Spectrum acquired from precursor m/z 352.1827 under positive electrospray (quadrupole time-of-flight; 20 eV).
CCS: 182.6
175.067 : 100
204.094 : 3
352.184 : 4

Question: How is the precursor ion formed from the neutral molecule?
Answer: [M+H]+
Question: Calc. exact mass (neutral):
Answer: 351.1747
Question: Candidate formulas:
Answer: C21H22FN3O (+2.1 ppm), C13H26FN5O3S (+3.9 ppm), C16H28F2NO3P (-5.9 ppm), C17H31Cl2NO2 (+6.4 ppm); 41 CHNOPSFCl formulas within 10 ppm
Question: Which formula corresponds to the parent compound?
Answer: C21H22FN3O
Question: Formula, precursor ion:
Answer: C21H23FN3O+
Question: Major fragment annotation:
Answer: 175.067 C10H8FN2+
Question: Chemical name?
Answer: {[3-(2-fluorophenyl)-1H-pyrazol-4-yl]methyl}({[(2R,3S)-2-phenyloxolan-3-yl]methyl})amine
Question: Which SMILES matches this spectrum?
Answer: Fc1ccccc1-c1n[nH]cc1CNCC1CCOC1c1ccccc1
